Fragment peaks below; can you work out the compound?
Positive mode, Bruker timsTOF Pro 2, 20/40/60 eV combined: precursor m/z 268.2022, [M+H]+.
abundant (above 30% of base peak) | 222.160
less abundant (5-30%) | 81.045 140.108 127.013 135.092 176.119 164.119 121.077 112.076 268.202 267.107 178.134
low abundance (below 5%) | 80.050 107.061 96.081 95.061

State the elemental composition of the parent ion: C14H26N3O2+. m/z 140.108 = C8H14NO+. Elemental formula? C14H25N3O2. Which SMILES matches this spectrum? CCOC(CN1CCCC(c2ccn[nH]2)C1)OCC.
